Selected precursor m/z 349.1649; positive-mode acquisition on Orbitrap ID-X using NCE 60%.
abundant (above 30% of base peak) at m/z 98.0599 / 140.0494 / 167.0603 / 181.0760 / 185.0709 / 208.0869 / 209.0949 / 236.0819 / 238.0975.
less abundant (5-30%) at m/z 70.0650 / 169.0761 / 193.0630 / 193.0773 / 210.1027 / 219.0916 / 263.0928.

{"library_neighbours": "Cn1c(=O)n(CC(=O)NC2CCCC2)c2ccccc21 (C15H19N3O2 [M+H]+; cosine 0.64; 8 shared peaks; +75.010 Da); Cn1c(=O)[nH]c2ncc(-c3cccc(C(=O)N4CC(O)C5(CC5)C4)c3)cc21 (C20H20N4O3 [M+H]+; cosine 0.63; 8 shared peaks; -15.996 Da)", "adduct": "[M+H]+", "neutral_mass": "348.1586", "formula": "C20H20N4O2", "smiles": "Cc1nn(-c2ccccc2)c2ncc(C(=O)N3CCOCC34CC4)cc12"}
